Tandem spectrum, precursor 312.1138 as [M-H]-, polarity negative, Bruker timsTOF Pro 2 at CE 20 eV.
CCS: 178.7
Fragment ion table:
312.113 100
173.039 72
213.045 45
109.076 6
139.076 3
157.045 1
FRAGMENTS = 173.039 C6H9N2O2S-, 109.076 C6H9N2-
FORMULA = C12H19N5O3S
SMILES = CC(C)n1cc(S(=O)(=O)Nc2noc(C(C)(C)C)n2)cn1
NAME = N-(5-tert-butyl-1,2,4-oxadiazol-3-yl)-1-(propan-2-yl)-1H-pyrazole-4-sulfonamide
